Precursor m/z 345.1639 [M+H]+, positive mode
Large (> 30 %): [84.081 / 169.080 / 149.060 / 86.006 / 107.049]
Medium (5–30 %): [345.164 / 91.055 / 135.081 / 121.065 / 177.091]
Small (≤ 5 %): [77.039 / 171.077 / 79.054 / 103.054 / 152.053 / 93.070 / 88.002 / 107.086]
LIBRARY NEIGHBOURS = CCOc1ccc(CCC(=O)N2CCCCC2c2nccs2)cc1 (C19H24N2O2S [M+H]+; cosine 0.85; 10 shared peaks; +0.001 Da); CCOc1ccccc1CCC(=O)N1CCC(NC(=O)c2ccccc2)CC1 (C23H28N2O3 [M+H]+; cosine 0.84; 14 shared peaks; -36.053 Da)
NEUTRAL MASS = 344.1558
CANDIDATE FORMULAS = C19H24N2O2S (+2.3 ppm), C14H25ClN6S (+4.7 ppm), C21H25ClO2 (+6.7 ppm); 64 CHNOPSFCl formulas within 10 ppm
FORMULA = C19H24N2O2S
FRAGMENTS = 169.080 C8H13N2S+, 149.060 C9H9O2+, 84.081 C5H10N+
DIAGNOSTIC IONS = 91.055 = benzyl/tropylium; 84.081 = tetrahydropyridinium (piperidine type); 77.039 = phenyl
RDBE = 9
SMILES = CCOc1ccccc1CCC(=O)N1CCCCC1c1nccs1
NAME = 3-(2-ethoxyphenyl)-1-[2-(1,3-thiazol-2-yl)piperidin-1-yl]propan-1-one
INSTRUMENT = Bruker timsTOF Pro 2
COLLISION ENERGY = stepped 20/40/60 eV
CCS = 174.5
